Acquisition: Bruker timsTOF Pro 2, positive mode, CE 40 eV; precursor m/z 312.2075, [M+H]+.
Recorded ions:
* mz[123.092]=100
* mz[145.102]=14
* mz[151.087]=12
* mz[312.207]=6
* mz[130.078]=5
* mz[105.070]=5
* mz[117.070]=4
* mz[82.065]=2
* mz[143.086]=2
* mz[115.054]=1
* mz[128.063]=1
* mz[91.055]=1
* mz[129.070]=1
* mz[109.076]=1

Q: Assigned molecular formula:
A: C19H25N3O
Q: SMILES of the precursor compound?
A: Cc1ccccc1C1CCCN1C(=O)Cc1c(C)nn(C)c1C
